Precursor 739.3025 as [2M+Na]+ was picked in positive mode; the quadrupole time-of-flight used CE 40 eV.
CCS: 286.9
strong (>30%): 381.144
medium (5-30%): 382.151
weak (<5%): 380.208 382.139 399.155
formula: C19H23ClN4O
fragments: 381.144 C19H23ClN4NaO+
